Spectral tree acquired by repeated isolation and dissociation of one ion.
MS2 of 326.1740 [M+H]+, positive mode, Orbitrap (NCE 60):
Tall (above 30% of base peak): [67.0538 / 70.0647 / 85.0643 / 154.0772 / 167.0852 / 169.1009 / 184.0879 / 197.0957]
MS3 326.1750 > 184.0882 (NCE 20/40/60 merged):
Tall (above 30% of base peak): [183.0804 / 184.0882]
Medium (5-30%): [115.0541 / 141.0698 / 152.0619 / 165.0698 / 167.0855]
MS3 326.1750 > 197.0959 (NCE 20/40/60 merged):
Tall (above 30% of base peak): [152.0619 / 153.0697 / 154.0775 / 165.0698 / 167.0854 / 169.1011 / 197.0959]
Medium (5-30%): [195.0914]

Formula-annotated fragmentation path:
C20H24NO3+ -(C7H12NO2)-> C13H12O+
C20H24NO3+ -(C6H11NO2)-> C14H13O+
- Which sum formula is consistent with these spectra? C20H23NO3
- SMILES: Cc1ccc(-c2ccc(OCC(=O)NCC3CCCO3)cc2)cc1
- Best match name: 2-[4-(4-methylphenyl)phenoxy]-N-(oxolan-2-ylmethyl)acetamide
